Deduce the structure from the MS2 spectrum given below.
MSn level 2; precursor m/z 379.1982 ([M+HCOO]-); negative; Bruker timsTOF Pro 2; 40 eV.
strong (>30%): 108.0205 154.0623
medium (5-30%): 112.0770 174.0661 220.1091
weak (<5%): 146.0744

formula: C17H26N4O3
groups: ester, amide, piperidine, imidazole
smiles: CCOC(=O)c1ncn(C2CCN(C(=O)C3(C)CCC3)CC2)c1N
